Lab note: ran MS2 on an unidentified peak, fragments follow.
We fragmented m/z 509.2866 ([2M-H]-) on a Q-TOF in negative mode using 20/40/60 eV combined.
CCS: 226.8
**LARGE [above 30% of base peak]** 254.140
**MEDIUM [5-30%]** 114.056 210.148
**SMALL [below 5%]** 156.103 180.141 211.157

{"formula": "C13H21NO4", "smiles": "C1CC(CCC(=O)N2CCC(C(=O)O)C2)CCO1", "name": "1-[3-(oxan-4-yl)propanoyl]pyrrolidine-3-carboxylic acid"}
